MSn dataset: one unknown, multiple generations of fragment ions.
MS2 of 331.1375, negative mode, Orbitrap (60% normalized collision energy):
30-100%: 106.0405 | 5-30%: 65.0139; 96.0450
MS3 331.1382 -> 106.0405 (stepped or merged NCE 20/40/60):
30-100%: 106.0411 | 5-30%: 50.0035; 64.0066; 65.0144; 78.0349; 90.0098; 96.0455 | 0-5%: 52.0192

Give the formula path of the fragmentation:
C17H17F2N4O- -(C12H13F2NO)-> C5H4N3-
ADDUCT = [M-H]-
FORMULA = C17H18F2N4O
SMILES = O=C(C1NCc2[nH]ncc21)N1CCC(c2cccc(F)c2F)CC1
